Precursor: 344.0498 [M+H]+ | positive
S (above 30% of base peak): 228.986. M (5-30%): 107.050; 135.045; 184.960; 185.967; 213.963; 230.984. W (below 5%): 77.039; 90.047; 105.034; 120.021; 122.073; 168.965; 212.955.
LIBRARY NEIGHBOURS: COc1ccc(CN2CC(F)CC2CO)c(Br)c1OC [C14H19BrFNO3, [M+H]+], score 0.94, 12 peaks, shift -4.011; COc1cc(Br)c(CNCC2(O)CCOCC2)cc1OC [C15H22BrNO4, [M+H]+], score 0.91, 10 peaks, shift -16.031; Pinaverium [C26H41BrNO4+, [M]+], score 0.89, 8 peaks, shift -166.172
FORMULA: C14H18BrNO4
PRECURSOR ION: C14H19BrNO4+
DIAGNOSTIC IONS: 107.050 = hydroxybenzyl
SMILES: COc1ccc(CN2CCCC2C(=O)O)c(Br)c1OC
INSTRUMENT: Bruker timsTOF Pro 2
COLLISION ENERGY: 40 eV
CCS: 165.9
